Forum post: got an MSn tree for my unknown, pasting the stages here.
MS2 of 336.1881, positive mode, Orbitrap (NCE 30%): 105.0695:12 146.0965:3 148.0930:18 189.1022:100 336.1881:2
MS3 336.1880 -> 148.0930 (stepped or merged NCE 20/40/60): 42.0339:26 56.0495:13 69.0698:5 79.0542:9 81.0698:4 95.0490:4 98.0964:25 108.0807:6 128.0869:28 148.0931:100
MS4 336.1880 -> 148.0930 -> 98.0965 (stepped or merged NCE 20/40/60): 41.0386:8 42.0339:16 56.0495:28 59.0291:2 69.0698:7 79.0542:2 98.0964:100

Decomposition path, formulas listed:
C18H24F2N3O+ -(C11H12N2O)-> C7H12F2N+ -(CF2)-> C6H12N+
So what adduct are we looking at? [M+H]+. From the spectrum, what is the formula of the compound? C18H23F2N3O. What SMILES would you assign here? C1c2ccccc2CNC1CNC(=O)N1CCC2(CC1)CC2(F)F.
